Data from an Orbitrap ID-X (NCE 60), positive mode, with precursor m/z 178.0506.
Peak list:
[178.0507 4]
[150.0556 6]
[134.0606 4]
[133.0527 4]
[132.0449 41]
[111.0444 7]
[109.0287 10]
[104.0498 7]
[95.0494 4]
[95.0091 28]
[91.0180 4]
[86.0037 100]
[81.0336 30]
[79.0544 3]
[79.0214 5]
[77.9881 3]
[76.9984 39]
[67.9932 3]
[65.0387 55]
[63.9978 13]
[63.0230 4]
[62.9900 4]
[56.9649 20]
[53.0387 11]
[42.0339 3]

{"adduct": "[M+H]+", "formula": "C9H7NO3", "smiles": "Cc1nc2cc(C(=O)O)ccc2o1"}
